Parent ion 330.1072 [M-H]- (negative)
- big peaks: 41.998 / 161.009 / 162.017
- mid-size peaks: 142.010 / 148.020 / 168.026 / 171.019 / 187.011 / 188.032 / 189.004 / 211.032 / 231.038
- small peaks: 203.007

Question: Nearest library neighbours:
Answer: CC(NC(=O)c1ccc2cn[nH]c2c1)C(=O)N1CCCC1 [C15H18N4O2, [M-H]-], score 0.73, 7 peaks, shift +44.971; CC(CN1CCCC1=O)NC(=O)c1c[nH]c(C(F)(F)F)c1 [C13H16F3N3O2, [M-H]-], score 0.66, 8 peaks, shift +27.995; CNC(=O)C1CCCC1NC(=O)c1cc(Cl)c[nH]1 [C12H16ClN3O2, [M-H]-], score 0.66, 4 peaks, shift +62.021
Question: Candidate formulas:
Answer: C14H16F3N3O3 (+0.3 ppm), C10H26N3O3PS2 (-2.5 ppm), C9H17ClF3N7O (+2.9 ppm); 29 CHNOPSFCl formulas within 5 ppm
Question: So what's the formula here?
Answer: C14H16F3N3O3
Question: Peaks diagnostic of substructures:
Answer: 41.998 = cyanate
Question: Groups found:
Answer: amide; pyridine; pyrrolidine; trifluoromethyl
Question: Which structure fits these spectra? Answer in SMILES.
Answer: CC(NC(=O)c1c[nH]c(=O)c(C(F)(F)F)c1)C(=O)N1CCCC1
Question: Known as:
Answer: 6-oxo-N-[(2S)-1-oxo-1-(pyrrolidin-1-yl)propan-2-yl]-5-(trifluoromethyl)-1,6-dihydropyridine-3-carboxamide
Question: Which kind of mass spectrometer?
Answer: Orbitrap ID-X
Question: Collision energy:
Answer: NCE 60%
